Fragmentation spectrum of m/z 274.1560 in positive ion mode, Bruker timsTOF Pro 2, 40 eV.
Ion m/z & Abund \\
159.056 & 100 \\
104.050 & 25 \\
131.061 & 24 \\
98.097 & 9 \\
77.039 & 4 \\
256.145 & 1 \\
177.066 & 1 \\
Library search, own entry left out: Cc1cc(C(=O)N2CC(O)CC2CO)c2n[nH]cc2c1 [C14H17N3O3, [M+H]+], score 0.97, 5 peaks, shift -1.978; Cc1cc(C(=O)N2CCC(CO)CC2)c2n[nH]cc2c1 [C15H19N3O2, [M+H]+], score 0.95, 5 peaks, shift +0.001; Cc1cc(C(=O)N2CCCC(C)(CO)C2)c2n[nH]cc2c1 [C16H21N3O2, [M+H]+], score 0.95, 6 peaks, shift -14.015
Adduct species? [M+H]+
What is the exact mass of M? 273.1477
What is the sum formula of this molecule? C15H19N3O2
Putative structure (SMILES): Cc1cc(C(=O)N2CCCC2(C)CO)c2n[nH]cc2c1
